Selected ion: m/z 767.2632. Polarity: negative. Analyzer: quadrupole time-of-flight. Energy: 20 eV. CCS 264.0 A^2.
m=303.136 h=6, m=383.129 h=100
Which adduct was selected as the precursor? [2M-H]-
What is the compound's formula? C17H24N2O6S
Best-matching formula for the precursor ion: C34H47N4O12S2-
Structural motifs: carboxylic acid; amide; aniline nitrogen; sulfonamide; benzene ring
Which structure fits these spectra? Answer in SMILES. Cc1ccccc1N(CC(=O)NC1(CC(=O)O)CCOCC1)S(C)(=O)=O
